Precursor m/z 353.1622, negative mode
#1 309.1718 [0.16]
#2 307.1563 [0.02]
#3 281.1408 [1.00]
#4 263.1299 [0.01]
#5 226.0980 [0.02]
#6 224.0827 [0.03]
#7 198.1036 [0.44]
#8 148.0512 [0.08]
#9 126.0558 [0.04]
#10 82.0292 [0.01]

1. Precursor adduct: [M-H]-
2. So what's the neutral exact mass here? 354.1692
3. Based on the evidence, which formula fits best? C19H22N4O3
4. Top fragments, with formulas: 309.1718 C18H21N4O-; 281.1408 C16H17N4O-; 198.1036 C12H12N3-; 148.0512 C7H6N3O-; 126.0558 C6H8NO2-
5. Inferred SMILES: O=C(CN1CCCC1C(=O)O)Nc1cc(C2CC2)nn1-c1ccccc1
6. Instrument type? Bruker timsTOF Pro 2
7. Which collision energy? 40 eV
8. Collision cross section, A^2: 254.1
